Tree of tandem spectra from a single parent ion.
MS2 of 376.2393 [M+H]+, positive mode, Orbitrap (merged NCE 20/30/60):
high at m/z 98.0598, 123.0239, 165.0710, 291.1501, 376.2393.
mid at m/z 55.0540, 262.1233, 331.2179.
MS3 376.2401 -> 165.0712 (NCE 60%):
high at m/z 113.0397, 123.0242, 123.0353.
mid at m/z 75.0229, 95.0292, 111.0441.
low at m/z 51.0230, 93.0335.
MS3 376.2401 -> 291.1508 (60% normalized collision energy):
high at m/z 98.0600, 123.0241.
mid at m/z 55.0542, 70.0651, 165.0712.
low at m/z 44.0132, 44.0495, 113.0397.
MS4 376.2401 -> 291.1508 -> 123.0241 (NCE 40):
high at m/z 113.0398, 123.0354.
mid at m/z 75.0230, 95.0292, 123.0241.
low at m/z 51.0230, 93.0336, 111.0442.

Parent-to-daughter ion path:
C21H31FN3O2+ -(C11H21N3O)-> C10H10FO+
C21H31FN3O2+ -(C5H11N)-> C16H20FN2O2+ -(C9H16N2O)-> C7H4FO+
- Identify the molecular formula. C21H30FN3O2
- SMILES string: NC(=O)C1(N2CCCCC2)CCN(CCCC(=O)c2ccc(F)cc2)CC1
- Compound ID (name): Pipamperone
